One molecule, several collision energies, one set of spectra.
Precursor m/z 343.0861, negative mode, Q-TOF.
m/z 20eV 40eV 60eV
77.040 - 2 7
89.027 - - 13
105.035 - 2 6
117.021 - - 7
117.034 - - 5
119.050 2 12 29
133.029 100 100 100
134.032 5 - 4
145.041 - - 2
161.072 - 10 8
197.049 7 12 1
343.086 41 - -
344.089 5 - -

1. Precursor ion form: [M-H]-
2. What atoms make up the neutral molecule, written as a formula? C18H17ClN2O3
3. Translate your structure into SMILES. CN(C)C(=O)c1ccc(Cl)c(NC(=O)C2COc3ccccc32)c1
4. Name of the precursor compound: N-[2-chloro-5-(dimethylcarbamoyl)phenyl]-2,3-dihydro-1-benzofuran-3-carboxamide
